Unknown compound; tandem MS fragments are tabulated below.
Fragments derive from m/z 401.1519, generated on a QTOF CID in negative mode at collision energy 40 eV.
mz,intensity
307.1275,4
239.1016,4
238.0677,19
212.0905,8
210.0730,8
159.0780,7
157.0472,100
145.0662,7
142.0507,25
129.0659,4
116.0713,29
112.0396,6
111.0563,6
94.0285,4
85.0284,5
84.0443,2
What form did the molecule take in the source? [M+HCOO]-. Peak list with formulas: 157.0472 C8H7F2O-, 142.0507 C6H8NO3-, 116.0713 C5H10NO2-. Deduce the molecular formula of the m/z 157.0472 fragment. C8H7F2O-. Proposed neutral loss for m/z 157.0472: C10H16N2O5. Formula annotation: C17H22F2N2O4. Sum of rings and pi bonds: 7. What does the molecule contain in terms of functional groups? alcohol, urea, benzene ring. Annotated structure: O=C(NCC1(CO)COC1)NC1CCCc2cc(OC(F)F)ccc21.
